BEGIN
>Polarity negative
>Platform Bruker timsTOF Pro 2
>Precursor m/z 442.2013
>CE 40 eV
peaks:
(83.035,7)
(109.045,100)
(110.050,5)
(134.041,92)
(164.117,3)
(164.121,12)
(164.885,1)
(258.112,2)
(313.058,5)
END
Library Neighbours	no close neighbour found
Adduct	[M+HCOO]-
Candidate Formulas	C20H24FN7O (+1.2 ppm), C14H28F5N3O4 (+7.8 ppm), C10H27F4N9OS (+9.0 ppm); 66 CHNOPSFCl formulas within 10 ppm
Formula	C20H24FN7O
Groups	amide, benzene ring, pyrrolidine, pyrazole, aryl fluoride
Smiles	Cc1nnnn1C(Cc1ccc(F)cc1)C(=O)N1CCC(Cc2cnn(C)c2)C1
